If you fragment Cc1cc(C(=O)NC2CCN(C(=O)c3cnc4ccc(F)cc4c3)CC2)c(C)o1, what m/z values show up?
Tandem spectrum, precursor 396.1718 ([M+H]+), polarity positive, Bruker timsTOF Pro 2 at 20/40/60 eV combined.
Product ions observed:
-----
	81.0343,35
	123.0452,999
	146.0411,132
	148.0568,23
	174.0363,63
	176.0517,29
	396.1719,250
-----
